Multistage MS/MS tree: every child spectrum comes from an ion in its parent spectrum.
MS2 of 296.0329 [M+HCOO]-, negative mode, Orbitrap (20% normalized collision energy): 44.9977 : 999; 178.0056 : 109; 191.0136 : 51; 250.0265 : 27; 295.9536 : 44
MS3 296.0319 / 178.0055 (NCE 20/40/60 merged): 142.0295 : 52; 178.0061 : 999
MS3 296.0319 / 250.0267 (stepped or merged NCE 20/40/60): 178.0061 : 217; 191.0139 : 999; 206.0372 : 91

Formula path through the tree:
C13H11ClNO5-, minus C4H6O4 gives C9H5ClNO-
C13H11ClNO5-, minus CH2O2 gives C12H9ClNO3-
Q: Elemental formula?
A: C12H10ClNO3
Q: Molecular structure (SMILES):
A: CCn1cc(C(=O)O)c(=O)c2cc(Cl)ccc21
Q: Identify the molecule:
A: 6-chloro-1-ethyl-4-oxo-1,4-dihydroquinoline-3-carboxylic acid
